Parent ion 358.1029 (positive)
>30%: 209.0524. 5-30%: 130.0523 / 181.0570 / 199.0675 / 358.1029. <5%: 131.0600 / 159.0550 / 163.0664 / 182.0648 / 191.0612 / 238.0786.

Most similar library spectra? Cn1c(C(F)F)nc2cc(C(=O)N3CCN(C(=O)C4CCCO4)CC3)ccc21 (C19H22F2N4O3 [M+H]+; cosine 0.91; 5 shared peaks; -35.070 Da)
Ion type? [M+H]+
Candidate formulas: C15H17F2N3O3S (-0.7 ppm), C9H18F2N7O2PS (+2.2 ppm), C7H16ClF4N7O3 (+4.7 ppm); 52 CHNOPSFCl formulas within 5 ppm
From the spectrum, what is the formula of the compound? C15H17F2N3O3S
Structural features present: amide; sulfone; benzene ring; imidazole
Structure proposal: Cn1c(C(F)F)nc2cc(C(=O)N3CCCS(=O)(=O)CC3)ccc21
MS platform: Orbitrap ID-X
Collision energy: stepped or merged NCE 20/30/60
